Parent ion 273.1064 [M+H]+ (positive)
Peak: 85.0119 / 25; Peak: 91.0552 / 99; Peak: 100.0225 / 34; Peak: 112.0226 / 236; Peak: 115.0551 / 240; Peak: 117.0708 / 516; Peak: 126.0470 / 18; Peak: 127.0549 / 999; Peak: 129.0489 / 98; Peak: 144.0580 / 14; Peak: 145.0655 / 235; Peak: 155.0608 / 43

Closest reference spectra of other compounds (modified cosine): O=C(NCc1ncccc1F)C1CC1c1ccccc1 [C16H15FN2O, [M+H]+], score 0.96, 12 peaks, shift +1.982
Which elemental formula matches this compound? C15H16N2OS
Determine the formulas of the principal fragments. 127.0549 C10H7+; 117.0708 C9H9+; 115.0551 C9H7+
Moieties: amide, benzene ring, thiazole
Inferred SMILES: O=C(NCCc1cscn1)C1CC1c1ccccc1
MS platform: Bruker timsTOF Pro 2
Which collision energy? 40 eV
CCS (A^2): 168.6
